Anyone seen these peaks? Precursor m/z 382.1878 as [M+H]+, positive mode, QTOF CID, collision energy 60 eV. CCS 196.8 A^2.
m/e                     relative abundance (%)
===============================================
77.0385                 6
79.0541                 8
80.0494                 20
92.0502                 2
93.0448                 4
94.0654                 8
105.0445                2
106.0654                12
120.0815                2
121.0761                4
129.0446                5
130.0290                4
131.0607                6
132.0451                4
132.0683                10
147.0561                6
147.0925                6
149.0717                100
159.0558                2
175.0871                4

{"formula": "C20H23N5O3", "smiles": "CN(Cc1nc2ccccc2c(=O)[nH]1)C(=O)c1c2c(nn1C)C(C)OC(C)C2"}
